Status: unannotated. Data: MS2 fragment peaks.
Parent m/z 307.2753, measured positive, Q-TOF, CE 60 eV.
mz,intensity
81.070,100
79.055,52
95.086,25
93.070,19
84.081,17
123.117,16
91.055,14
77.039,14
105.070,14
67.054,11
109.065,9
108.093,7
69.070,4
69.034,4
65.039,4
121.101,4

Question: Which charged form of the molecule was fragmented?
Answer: [M+H]+
Question: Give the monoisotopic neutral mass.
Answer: 306.2671
Question: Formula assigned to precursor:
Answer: C19H35N2O+
Question: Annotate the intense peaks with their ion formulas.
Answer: 95.086 C7H11+; 81.070 C6H9+; 79.055 C6H7+
Question: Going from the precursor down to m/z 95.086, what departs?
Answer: C12H24N2O
Question: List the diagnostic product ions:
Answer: 84.081 = tetrahydropyridinium (piperidine type)
Question: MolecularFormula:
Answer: C19H34N2O
Question: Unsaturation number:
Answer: 4
Question: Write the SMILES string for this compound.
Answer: CC(C)=CC1C(C(=O)NC2CC(C)(C)NC(C)(C)C2)C1(C)C
